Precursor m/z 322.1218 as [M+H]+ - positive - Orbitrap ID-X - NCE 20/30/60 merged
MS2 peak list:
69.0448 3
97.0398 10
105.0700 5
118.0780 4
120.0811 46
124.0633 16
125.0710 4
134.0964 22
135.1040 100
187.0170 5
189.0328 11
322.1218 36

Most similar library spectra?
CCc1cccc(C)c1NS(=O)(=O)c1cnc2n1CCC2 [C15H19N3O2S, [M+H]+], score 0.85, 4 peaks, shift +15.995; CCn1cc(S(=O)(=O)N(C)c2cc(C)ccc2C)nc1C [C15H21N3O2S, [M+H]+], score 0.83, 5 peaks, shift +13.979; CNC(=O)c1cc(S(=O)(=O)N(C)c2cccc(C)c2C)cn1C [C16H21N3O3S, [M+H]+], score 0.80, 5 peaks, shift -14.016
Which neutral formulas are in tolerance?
C15H19N3O3S (-0.6 ppm), C7H21ClFN7O2S (-1.5 ppm), C16H12FN7 (+2.2 ppm), C11H22ClF2NO5 (-2.9 ppm), C16H20NO4P (+4.8 ppm); 28 CHNOPSFCl formulas within 5 ppm
Elemental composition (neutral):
C15H19N3O3S
Annotate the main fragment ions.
189.0328 C6H9N2O3S+; 135.1040 C9H13N+; 134.0964 C9H12N+; 124.0633 C6H8N2O+; 120.0811 C8H10N+
Annotated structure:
Cc1cccc(N(C)S(=O)(=O)c2cnn3c2OCCC3)c1C
Identify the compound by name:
N-(2,3-dimethylphenyl)-N-methyl-5H,6H,7H-pyrazolo[3,2-b][1,3]oxazine-3-sulfonamide
